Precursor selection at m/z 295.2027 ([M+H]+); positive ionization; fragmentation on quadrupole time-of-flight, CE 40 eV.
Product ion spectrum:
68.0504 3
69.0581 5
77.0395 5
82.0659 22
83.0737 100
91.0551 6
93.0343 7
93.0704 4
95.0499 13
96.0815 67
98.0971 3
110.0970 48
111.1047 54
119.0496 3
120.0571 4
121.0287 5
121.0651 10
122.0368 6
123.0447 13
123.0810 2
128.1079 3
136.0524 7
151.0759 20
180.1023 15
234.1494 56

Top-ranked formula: C16H26N2O3. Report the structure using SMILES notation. COc1ccccc1OCCN1CCCC(NCCO)C1.
